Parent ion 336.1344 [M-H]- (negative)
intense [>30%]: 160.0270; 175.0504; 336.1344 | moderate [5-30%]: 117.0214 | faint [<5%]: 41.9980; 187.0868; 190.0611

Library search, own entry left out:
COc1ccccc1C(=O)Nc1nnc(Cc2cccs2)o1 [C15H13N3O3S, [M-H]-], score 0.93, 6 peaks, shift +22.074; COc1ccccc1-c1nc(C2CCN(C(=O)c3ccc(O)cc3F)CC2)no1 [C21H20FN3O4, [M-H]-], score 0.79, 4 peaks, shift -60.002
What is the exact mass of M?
337.1426
Assigned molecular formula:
C19H19N3O3
Formula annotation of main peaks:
190.0611 C9H8N3O2-; 187.0868 C11H11N2O-; 117.0214 C7H3NO-
In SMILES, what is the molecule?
COc1ccc(C(=O)Nc2nnc(Cc3ccc(C)cc3C)o2)cc1
Which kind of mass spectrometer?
Orbitrap ID-X
CE:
stepped or merged NCE 20/30/60
